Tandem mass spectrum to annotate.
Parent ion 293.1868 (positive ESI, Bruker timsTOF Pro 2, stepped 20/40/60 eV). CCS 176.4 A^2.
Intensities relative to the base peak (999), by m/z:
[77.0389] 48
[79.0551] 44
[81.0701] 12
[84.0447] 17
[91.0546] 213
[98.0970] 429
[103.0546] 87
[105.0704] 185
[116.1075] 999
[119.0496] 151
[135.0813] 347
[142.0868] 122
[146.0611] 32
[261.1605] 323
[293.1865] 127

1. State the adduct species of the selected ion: [M+H]+
2. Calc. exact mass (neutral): 292.1787
3. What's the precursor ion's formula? C16H25N2O3+
4. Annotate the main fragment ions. 135.0813 C9H11O+, 116.1075 C6H14NO+, 98.0970 C6H12N+
5. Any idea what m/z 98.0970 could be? C6H12N+
6. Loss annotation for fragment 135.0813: C7H14N2O2
7. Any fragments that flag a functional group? 91.0546 = benzyl/tropylium; 77.0389 = phenyl
8. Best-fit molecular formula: C16H24N2O3
9. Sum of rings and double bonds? 6
10. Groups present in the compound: methoxy, urea, benzene ring, morpholine
11. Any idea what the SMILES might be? COCc1ccc(CNC(=O)N2CC(C)OC(C)C2)cc1
